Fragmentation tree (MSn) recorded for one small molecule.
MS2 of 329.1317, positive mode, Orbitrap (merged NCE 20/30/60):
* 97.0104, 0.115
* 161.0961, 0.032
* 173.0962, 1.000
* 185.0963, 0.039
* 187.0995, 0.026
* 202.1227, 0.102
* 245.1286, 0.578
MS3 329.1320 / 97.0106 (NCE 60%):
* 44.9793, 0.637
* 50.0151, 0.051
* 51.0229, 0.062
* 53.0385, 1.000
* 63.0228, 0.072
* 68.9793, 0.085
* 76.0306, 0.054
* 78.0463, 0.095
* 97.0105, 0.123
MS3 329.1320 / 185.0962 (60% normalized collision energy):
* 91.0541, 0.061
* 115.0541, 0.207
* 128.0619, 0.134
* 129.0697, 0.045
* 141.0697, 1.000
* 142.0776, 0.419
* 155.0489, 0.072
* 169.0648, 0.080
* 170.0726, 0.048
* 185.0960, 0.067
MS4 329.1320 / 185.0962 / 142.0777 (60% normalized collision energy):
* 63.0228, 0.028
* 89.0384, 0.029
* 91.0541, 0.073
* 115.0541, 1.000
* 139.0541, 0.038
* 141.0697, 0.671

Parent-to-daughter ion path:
C18H21N2O2S+, minus C13H16N2O2 gives C5H5S+
C18H21N2O2S+, minus C5H8N2OS gives C13H13O+, minus C2H3O gives C11H10+
Q: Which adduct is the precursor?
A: [M+H]+
Q: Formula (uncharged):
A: C18H20N2O2S
Q: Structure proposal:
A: N1C(=O)N(Cc2cccs2)C2(C)CC1c1cc(C)c(C)cc1O2
